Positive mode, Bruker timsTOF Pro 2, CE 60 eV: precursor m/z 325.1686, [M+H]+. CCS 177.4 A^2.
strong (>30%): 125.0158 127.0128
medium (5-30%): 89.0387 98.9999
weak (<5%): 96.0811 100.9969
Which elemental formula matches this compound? C17H25ClN2O2. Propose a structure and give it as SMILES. C(NC(=O)COCC)C1CCN(Cc2ccccc2Cl)CC1.
